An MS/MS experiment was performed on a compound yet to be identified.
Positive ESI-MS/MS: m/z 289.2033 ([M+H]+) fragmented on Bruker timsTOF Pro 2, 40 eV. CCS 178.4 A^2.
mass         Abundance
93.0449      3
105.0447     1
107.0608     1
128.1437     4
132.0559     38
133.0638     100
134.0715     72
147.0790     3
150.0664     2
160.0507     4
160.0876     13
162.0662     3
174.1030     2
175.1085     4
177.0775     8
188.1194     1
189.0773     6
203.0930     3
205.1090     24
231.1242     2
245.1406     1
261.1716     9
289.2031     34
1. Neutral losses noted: C2H4 (ethylene) to 261.1716
2. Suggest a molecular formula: C16H24N4O
3. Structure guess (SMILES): CCC(CC)CN(CC)C(=O)c1ccc2ncn(C)c2n1
